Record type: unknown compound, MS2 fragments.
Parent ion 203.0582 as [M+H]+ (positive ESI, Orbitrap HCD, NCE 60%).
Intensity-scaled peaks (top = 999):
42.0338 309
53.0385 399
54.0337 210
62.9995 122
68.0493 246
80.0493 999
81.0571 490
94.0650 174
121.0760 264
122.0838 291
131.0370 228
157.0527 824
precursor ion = C8H12ClN2O2+
formula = C8H11ClN2O2
smiles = CC(C(=O)O)n1nc(C)c(Cl)c1C
